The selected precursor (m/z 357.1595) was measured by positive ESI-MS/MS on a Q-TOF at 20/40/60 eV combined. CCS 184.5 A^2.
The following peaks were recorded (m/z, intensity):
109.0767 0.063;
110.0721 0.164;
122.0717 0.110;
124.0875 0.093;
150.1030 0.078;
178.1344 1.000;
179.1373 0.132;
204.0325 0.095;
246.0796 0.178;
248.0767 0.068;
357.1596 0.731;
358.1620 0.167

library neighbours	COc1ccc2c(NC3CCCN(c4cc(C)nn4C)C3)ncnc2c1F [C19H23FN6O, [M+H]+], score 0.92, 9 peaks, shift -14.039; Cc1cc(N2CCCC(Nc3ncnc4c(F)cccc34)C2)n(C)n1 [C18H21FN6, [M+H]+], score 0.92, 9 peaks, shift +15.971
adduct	[M+H]+
formula	C18H21ClN6
smiles	Cc1cc(N2CCCC(Nc3ncnc4cc(Cl)ccc34)C2)n(C)n1
